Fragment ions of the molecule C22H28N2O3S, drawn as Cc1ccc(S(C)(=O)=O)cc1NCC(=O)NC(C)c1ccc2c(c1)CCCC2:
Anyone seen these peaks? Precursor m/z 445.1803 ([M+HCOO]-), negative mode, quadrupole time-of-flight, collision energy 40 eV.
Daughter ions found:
Mass = 181.0206; 183.0359; 184.0434; 196.0440; 198.0601; 209.0152; 224.0388; 399.1745
norm. int. = 48; 41; 41; 260; 159; 48; 223; 999
ann = C8H7NO2S-; C8H9NO2S-; C8H10NO2S-; C9H10NO2S-; C9H12NO2S-; C9H7NO3S-; C10H10NO3S-; C22H27N2O3S-
Ion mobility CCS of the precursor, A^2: 198.3
